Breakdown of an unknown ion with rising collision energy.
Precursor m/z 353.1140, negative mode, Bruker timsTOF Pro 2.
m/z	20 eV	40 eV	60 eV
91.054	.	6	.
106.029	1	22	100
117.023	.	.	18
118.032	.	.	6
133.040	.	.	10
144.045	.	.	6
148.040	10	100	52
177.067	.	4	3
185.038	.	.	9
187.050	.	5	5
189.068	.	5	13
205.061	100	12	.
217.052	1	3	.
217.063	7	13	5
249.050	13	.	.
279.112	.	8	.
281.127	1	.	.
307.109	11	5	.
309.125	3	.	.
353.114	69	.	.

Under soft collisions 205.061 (C10H9N2O3-) leads; under hard collisions 106.029 (C6H4NO-) leads.
{"adduct": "[M-H]-", "fragments": "307.109 C18H15N2O3-; 249.050 C11H9N2O5-; 217.063 C11H9N2O3-; 205.061 C10H9N2O3-; 189.068 C10H9N2O2-; 148.040 C8H6NO2-; 117.023 C7H3NO-; 106.029 C6H4NO-", "formula": "C19H18N2O5", "smiles": "O=C(O)CN(CCc1ccccc1)C(=O)c1ccc2c(c1)NC(=O)CO2"}
